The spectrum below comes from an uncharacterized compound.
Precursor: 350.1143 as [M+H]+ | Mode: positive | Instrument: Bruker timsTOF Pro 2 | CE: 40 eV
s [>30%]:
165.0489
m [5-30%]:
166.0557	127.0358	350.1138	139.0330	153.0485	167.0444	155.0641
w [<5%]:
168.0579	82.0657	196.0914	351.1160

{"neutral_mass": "349.1060", "precursor_ion": "C17H18F2N3OS+", "fragments": "153.0485 C7H9N2S+; 139.0330 C6H7N2S+; 127.0358 C7H5F2+", "formula": "C17H17F2N3OS", "rdbe": "10", "groups": "amide, benzene ring, imidazole, thiazole, aryl fluoride", "smiles": "Cc1cn2c(CN(C)C(=O)Cc3c(F)cccc3F)c(C)nc2s1"}
